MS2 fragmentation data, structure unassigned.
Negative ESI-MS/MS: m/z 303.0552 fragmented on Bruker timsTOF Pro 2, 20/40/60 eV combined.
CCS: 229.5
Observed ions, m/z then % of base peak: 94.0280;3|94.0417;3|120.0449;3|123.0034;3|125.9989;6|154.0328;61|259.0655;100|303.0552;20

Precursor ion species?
[M-H]-
Ion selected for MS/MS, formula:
C13H11N4O3S-
Which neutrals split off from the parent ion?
CO2 (carbon dioxide) to 259.0655
Chemical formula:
C13H12N4O3S
Substructure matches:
carboxylic acid, amide, pyrrolidine, thiazole, pyrimidine
What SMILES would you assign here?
O=C(O)C1CCCN1C(=O)c1csc(-c2ncccn2)n1
Name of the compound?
1-[2-(pyrimidin-2-yl)-1,3-thiazole-4-carbonyl]pyrrolidine-2-carboxylic acid
